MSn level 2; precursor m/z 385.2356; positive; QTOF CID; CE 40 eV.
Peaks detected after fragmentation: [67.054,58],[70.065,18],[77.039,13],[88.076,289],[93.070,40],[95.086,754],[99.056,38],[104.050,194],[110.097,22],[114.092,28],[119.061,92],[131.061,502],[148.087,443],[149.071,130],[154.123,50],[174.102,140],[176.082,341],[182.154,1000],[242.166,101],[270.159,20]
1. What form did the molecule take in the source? [M+H]+
2. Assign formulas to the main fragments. 182.154 C11H20NO+; 154.123 C9H16NO+; 149.071 C8H9N2O+; 131.061 C8H7N2+; 95.086 C7H11+; 93.070 C7H9+; 88.076 C4H10NO+; 67.054 C5H7+
3. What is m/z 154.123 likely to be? C9H16NO+
4. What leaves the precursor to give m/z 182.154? C9H9N5O
5. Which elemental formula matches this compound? C20H28N6O2
6. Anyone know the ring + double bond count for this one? 10
7. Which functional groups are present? amide; tertiary amine; benzene ring; morpholine
8. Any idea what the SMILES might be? CC(NC(=O)Cn1nnc(-c2ccccc2)n1)C1(N2CCOCC2)CCCC1
